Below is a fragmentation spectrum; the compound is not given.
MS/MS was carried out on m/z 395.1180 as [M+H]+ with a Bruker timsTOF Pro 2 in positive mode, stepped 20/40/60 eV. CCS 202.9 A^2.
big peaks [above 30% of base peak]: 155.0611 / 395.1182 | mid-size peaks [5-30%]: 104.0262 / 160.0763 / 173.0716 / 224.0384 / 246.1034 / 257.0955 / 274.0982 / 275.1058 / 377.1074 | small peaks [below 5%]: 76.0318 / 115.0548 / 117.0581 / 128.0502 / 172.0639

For [M+H]+ the neutral molecule weighs 395.1180 - 1.0073 = 394.1107.
formula_candidates=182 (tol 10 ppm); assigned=C20H18N4O3S; error=+1.9 ppm; rdbe=14
Top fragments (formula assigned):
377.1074 C20H17N4O2S+, loss of water (H2O)
274.0982 C17H12N3O+, loss of C3H7NO2S
246.1034 C16H12N3+, loss of C4H7NO3S
224.0384 C10H10NO3S+, loss of C10H9N3
155.0611 C10H7N2+, loss of C10H12N2O3S
Candidate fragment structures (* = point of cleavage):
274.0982 *c1ccc(C(=O)Nc2ccc(-c3ccccn3)cn2)cc1
224.0384 *C(=O)c1ccc(S(=O)(=O)NC2CC2)cc1
155.0611 *c1ccc(-c2ccccn2)cn1
Structure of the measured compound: N-{[2,3'-bipyridin]-6'-yl}-4-(cyclopropylsulfamoyl)benzamide, C20H18N4O3S, O=C(Nc1ccc(-c2ccccn2)cn1)c1ccc(S(=O)(=O)NC2CC2)cc1.
